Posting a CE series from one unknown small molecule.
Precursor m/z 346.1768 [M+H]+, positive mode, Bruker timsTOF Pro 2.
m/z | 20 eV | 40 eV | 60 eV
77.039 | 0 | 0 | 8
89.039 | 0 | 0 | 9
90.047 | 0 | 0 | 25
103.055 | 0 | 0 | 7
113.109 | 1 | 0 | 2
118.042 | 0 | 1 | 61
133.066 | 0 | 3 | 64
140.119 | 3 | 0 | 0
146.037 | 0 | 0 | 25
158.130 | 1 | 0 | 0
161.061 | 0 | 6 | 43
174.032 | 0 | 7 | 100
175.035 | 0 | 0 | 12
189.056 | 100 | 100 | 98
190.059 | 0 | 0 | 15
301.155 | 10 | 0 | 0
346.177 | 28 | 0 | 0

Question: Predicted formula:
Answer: C18H23N3O4
Question: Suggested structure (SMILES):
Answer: COc1ccc2oc(C)c(C(=O)N3CCN(C(C)C(N)=O)CC3)c2c1
